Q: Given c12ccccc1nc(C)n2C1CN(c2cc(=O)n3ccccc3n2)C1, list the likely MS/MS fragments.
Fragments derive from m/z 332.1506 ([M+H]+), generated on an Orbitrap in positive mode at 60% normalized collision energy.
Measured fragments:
strong (>30%): 145.0394 96.0440
medium (5-30%): 133.0758 146.0711 78.0336 107.0601 105.0444 159.0916 56.0492
weak (<5%): 123.0550 119.0601
